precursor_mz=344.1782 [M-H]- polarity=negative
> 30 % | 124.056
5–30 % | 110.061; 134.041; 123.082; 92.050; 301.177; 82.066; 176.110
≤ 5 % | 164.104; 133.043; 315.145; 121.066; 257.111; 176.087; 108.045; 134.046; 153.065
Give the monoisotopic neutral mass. 345.1853
Assigned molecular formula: C19H24FN3O2
Can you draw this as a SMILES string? Cc1cc(F)ccc1N1CCCC(N2C(=O)NC3(CCCC3)C2=O)C1
Instrument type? Bruker timsTOF Pro 2
CE: 60 eV
CCS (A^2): 189.5
